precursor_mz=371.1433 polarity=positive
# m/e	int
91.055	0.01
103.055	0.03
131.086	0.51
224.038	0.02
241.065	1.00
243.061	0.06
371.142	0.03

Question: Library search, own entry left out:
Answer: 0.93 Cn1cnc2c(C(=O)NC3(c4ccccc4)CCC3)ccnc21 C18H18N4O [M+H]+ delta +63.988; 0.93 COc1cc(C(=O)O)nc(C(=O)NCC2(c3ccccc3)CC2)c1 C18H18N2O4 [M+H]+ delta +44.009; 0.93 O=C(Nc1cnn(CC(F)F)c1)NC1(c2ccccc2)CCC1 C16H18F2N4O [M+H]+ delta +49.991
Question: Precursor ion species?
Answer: [M+H]+
Question: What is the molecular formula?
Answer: C20H22N2O3S
Question: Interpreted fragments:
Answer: 243.061 C13H11N2OS+, 131.086 C10H11+, 103.055 C8H7+
Question: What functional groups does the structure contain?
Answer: amide; aniline nitrogen; sulfonamide; benzene ring
Question: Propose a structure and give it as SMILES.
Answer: C1(NC(=O)c2ccc(N3CCCS3(=O)=O)cc2)(c2ccccc2)CCC1
Question: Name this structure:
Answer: 4-(1,1-dioxo-1lambda6,2-thiazolidin-2-yl)-N-(1-phenylcyclobutyl)benzamide
Question: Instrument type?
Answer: Bruker timsTOF Pro 2
Question: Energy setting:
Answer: 20 eV
Question: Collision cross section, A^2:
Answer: 193.3
